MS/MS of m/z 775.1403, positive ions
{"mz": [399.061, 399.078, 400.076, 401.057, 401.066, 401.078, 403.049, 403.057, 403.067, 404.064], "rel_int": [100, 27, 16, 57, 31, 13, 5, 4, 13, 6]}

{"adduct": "[2M+Na]+", "neutral_mass": "376.0745", "formula": "C19H18Cl2N2O2", "instrument": "Bruker timsTOF Pro 2", "collision_energy": "60 eV", "ccs": "259.8"}
